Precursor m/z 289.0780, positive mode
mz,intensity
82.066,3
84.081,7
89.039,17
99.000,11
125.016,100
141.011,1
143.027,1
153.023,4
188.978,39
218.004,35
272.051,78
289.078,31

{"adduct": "[M+H]+", "formula": "C12H17ClN2O2S", "rdbe": "5", "smiles": "C(N)C1CCCN1S(=O)(=O)c1ccc(Cl)cc1C", "instrument": "Bruker timsTOF Pro 2", "collision_energy": "20/40/60 eV combined", "ccs": "166.6"}
